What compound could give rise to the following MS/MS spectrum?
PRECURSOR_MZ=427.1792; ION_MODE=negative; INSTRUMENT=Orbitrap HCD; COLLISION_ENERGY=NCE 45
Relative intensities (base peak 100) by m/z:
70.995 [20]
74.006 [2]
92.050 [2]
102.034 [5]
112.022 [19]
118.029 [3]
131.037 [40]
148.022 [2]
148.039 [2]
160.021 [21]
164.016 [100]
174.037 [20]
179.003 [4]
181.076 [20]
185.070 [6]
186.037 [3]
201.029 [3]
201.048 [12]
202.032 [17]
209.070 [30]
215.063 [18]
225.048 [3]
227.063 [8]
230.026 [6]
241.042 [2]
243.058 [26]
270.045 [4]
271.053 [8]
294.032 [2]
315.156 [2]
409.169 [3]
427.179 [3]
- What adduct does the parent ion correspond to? [M-H]-
- Assigned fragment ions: 215.063 C12H11N2S-, 160.021 C9H6NS-, 112.022 C5H6NS-
- Which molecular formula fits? C22H28N4O3S
- Rings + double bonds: 11
- SMILES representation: CCN(CC)CCCN1C(=O)C(O)=C(C(=O)c2sc(C)nc2C)C1c1ccncc1
